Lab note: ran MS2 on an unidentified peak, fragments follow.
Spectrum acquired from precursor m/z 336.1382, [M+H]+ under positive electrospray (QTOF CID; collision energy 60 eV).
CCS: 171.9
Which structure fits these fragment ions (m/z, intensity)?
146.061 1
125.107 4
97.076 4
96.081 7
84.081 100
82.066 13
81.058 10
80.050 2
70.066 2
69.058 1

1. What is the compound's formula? C16H21N3O3S
2. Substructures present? lactam, tertiary amine, sulfonamide, benzene ring, piperazine, pyrrolidine
3. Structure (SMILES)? O=C1NCCc2ccc(S(=O)(=O)N3CCN4CCCC4C3)cc21
